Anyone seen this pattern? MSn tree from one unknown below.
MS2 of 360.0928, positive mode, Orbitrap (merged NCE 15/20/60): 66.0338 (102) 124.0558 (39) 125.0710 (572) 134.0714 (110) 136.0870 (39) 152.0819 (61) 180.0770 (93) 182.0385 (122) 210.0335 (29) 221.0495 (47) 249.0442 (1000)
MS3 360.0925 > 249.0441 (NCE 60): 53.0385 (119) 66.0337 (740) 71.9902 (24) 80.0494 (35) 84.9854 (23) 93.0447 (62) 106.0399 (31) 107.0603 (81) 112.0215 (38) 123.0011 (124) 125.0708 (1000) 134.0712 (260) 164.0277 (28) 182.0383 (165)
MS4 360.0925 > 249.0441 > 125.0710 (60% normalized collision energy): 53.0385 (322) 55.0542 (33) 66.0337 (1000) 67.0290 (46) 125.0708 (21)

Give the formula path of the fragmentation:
C16H15FN5O2S+ -(C6H6FN)-> C10H9N4O2S+
{"adduct": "[M+H]+", "formula": "C16H14FN5O2S", "smiles": "Cc1nc2nc(SCC(=O)Nc3ccc(F)cc3)[nH]c(=O)c2nc1C", "name": "2-[(6,7-dimethyl-4-oxo-3,4-dihydropteridin-2-yl)sulfanyl]-N-(4-fluorophenyl)acetamide"}
